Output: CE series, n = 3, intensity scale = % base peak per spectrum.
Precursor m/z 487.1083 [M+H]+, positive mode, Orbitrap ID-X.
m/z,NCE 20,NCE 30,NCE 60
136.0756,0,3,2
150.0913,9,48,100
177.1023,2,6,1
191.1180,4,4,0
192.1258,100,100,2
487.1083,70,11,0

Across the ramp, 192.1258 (C11H16N2O+) is the base peak at the low end and 150.0913 (C9H12NO+) at the high end.
fragments	192.1258 C11H16N2O+, 150.0913 C9H12NO+
formula	C20H21F3N4O3S2
name	1-(3-METHOXYPHENYL)-4-({2-METHYL-5-[5-(TRIFLUOROMETHYL)-1H-PYRAZOL-3-YL]THIOPHEN-3-YL}SULFONYL)PIPERAZINE
smiles	COc1cccc(N2CCN(S(=O)(=O)c3cc(-c4cc(C(F)(F)F)[nH]n4)sc3C)CC2)c1
